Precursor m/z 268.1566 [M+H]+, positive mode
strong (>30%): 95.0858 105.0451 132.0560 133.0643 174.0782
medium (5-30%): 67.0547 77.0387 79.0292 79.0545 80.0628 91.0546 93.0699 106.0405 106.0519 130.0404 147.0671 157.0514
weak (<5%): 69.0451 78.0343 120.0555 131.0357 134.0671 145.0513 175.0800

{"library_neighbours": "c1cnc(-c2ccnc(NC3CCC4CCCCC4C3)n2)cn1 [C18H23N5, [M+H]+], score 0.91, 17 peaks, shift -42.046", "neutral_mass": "267.1484", "candidate_formulas": "C15H17N5 (+3.5 ppm), C10H23FN3O2P (-7.0 ppm), C11H23ClFN3O (-7.7 ppm); 13 CHNOPSFCl formulas within 10 ppm", "formula": "C15H17N5", "precursor_ion": "C15H18N5+", "smiles": "c1cncc(-c2ccnc(NC3CC4CCC3C4)n2)n1", "instrument": "Bruker timsTOF Pro 2", "collision_energy": "60 eV"}
